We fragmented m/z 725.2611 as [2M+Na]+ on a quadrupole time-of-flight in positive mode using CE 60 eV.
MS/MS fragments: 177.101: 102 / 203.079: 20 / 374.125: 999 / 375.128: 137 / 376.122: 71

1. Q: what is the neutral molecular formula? C17H22ClN3O3
2. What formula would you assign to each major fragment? 177.101 C8H14N2NaO+
3. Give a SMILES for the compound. Clc1ccc(CNC(=O)N2CC(NC(=O)C3CCC3)C2)c(OC)c1
